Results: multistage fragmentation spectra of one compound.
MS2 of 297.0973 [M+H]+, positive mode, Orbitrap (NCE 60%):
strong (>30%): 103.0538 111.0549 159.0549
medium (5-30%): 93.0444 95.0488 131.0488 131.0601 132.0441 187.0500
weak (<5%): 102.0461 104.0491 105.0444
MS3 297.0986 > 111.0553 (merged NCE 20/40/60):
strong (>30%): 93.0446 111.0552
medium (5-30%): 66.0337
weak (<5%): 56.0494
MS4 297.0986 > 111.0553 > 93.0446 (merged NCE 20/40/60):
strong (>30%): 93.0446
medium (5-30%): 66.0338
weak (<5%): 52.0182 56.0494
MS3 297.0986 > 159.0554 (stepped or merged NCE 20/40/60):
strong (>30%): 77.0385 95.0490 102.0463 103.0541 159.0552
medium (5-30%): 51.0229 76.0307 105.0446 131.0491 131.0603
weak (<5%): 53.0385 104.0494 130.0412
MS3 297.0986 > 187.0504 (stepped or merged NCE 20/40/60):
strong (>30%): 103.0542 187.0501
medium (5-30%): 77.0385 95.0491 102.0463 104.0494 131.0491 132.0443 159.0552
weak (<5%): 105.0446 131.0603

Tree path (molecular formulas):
C15H13N4O3+ -(C10H6N2O2)-> C5H7N2O+ -(H2O)-> C5H5N2+
C15H13N4O3+ -(C6H6N2O2)-> C9H7N2O+
C15H13N4O3+ -(C5H6N2O)-> C10H7N2O2+
Formula	C15H12N4O3
Smiles	O=C(Cc1n[nH]c(=O)c2ccccc12)Nc1ccc[nH]c1=O
